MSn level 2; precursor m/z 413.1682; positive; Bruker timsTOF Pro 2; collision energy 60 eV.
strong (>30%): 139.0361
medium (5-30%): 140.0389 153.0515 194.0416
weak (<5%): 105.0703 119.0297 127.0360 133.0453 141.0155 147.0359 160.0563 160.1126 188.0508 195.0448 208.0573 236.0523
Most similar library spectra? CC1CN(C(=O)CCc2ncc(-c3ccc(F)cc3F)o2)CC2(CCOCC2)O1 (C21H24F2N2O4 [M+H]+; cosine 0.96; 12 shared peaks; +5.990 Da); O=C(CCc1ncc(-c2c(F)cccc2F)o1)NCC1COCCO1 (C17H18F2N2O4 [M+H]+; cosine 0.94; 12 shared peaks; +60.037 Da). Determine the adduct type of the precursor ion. [M+H]+. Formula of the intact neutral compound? C23H22F2N2O3. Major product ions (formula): 208.0573 C11H8F2NO+, 194.0416 C10H6F2NO+. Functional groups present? amide, benzene ring, morpholine, aryl fluoride. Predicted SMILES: CC1CN(C(=O)CCc2ncc(-c3c(F)cccc3F)o2)CC(c2ccccc2)O1.
